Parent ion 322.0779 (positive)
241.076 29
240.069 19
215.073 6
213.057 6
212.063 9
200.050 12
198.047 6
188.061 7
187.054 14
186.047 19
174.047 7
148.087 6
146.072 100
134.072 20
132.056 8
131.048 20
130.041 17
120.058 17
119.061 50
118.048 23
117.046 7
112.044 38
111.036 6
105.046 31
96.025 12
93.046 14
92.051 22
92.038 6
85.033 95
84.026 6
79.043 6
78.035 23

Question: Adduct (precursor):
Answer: [M+H]+
Question: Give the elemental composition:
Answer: C13H12FN5O2S
Question: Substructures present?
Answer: sulfonamide, pyridine, pyrazole, aryl fluoride
Question: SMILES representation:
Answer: Cc1nn(C)c2ncc(S(=O)(=O)Nc3ccc(F)cn3)cc12
Question: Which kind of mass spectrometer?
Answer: Bruker timsTOF Pro 2
Question: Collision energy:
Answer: 60 eV
